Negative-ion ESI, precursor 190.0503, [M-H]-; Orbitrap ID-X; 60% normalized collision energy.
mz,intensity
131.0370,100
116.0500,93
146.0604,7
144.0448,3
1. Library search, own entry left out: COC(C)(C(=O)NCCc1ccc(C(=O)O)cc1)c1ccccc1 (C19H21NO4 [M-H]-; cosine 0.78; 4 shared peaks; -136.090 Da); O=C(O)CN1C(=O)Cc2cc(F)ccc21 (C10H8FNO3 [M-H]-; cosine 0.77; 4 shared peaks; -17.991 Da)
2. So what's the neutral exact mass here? 191.0582
3. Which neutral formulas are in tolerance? C5H10ClN5O (+1.0 ppm), C8H11F2NS (-2.4 ppm), C5H9F4NO2 (+3.3 ppm), C10H9NO3 (-3.5 ppm)
4. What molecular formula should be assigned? C10H9NO3
5. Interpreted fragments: 146.0604 C9H8NO-, 131.0370 C8H5NO-, 116.0500 C8H6N-
6. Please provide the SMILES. O=C(O)CN1C(=O)Cc2ccccc21
